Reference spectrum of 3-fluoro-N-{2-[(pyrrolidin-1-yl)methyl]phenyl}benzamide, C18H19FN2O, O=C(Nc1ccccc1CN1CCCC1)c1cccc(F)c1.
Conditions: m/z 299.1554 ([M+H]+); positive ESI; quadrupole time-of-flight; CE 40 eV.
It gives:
228.083 (106, C14H11FNO+), 210.072 (21, C14H9FN+), 132.045 (999, C8H6NO+), 123.025 (461, C7H4FO+), 109.046 (43, C7H6F+), 104.050 (26), 95.030 (71, C6H4F+), 72.081 (56, C4H10N+)
Collision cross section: 169.7
